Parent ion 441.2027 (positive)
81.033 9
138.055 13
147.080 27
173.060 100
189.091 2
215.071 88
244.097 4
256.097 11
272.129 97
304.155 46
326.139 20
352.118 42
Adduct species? [M+H]+. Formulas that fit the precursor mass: C21H29FN2O7 (-1.0 ppm), C24H28N2O6 (+1.6 ppm), C27H27F3O2 (-2.0 ppm); 85 CHNOPSFCl formulas within 5 ppm. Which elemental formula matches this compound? C24H28N2O6. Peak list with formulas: 352.118 C20H18NO5+; 326.139 C19H20NO4+; 304.155 C17H22NO4+; 272.129 C16H18NO3+; 215.071 C13H11O3+; 173.060 C11H9O2+; 147.080 C10H11O+; 138.055 C7H8NO2+. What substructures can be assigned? amide; lactam; methoxy; benzene ring. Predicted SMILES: C(=O)(NCCCOC)C1CCC(=O)N(c2ccc3c(c2)OCO3)C1c1ccc(OC)cc1. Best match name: 1-(2H-1,3-BENZODIOXOL-5-YL)-2-(4-METHOXYPHENYL)-N-(3-METHOXYPROPYL)-6-OXOPIPERIDINE-3-CARBOXAMIDE. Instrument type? Orbitrap ID-X. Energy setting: NCE 30.
